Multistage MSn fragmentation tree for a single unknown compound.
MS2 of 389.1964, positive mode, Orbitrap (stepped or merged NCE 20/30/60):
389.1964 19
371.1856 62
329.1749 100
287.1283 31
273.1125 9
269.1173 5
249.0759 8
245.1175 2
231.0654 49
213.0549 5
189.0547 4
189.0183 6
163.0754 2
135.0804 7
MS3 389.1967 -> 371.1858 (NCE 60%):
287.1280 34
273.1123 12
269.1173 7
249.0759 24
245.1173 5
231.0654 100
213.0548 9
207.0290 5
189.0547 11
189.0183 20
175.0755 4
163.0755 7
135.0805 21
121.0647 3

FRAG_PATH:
C22H29O6+ -(H2O)-> C22H27O5+
ADDUCT	[M+H]+
FORMULA	C22H28O6
SMILES	CCCC(CC(=O)O)c1c(O)c2c(c3c1OC(C)(C)C=C3)OC(C)C(C)C2=O
NAME	Calolongic acid
MAIN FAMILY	Calophyllaceae
